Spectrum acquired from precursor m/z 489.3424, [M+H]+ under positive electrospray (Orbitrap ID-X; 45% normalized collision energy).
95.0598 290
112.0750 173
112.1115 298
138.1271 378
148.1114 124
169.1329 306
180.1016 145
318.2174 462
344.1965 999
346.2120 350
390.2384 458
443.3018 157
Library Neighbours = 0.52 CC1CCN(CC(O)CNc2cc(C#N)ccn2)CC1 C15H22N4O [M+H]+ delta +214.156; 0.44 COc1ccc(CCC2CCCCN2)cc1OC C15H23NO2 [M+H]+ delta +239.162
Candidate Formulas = C21H45N8O3P (-0.2 ppm), C23H48F3N2O3P (-0.7 ppm), C24H48ClF3N2O2 (-1.1 ppm), C27H44N4O4 (-2.3 ppm); 30 CHNOPSFCl formulas within 5 ppm
Formula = C27H44N4O4
Smiles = O=C(NCCCN1CCCCCC1)C1CCCN(C(=O)CCc2c(C)[nH]c(C(=O)OCC)c2C)C1
